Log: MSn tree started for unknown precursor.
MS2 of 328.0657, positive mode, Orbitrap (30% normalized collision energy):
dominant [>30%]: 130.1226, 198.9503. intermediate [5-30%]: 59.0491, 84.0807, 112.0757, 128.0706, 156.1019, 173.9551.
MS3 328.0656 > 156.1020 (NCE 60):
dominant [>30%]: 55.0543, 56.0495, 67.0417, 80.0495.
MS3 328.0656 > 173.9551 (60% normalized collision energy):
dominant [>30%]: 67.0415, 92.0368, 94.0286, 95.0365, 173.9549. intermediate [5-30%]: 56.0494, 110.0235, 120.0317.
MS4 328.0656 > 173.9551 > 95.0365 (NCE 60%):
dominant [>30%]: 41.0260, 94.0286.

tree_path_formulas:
C13H19BrN3O2+ -(C5H5BrN2)-> C8H14NO2+
1. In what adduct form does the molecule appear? [M+H]+
2. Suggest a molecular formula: C13H18BrN3O2
3. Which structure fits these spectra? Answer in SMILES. CCOCC1CCN(C(=O)Nc2ccncc2Br)C1
